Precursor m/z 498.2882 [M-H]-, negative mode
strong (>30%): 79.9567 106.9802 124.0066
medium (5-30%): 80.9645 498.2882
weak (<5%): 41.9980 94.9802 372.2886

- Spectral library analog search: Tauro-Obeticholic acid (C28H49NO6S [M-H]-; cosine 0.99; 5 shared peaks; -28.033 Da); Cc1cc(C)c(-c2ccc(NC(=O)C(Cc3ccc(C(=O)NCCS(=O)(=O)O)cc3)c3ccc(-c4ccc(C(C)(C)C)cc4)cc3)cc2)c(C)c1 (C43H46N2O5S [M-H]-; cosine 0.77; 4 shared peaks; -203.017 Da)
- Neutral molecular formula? C26H45NO6S
- Peak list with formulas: 124.0066 C2H6NO3S-; 106.9802 C2H3O3S-; 80.9645 HO3S-; 79.9567 O3S-
- Structural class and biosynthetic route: Terpenoids > Steroids
- Functional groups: amide, alcohol, sulfonic acid, steroid-type tetracycle
- Structure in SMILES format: CC(CCC(=O)NCCS(=O)(=O)O)C1CCC2C3C(O)CC4CC(O)CCC4(C)C3CCC12C
- Instrument: Orbitrap ID-X
- CE: 75% (normalized)
